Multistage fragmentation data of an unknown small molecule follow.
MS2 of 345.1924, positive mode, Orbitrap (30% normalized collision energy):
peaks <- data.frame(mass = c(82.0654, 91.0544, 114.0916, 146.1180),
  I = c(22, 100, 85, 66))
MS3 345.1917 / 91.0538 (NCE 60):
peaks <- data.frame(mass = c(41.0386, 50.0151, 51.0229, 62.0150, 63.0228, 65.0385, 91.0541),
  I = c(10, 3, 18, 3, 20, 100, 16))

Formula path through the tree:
C18H25N4O3+, minus C11H18N4O3 gives C7H7+
Question: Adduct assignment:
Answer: [M+H]+
Question: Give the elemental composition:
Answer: C18H24N4O3
Question: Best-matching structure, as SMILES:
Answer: O=C(Nc1cnn(Cc2ccccc2)c1)N1CC(OC)CC1COC
